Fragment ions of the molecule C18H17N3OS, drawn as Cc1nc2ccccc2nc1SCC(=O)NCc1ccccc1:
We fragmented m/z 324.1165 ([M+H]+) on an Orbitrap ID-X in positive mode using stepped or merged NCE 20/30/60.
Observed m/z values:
low: [158.084	175.032 [C9H7N2S+]	184.063	188.040 [C10H8N2S+]	191.064 [C10H11N2S+]]
mid: [91.054 [C7H7+]	156.068	324.116 [C18H18N3OS+]]
high: [143.060 [C9H7N2+]	189.048 [C10H9N2S+]	217.043 [C11H9N2OS+]]
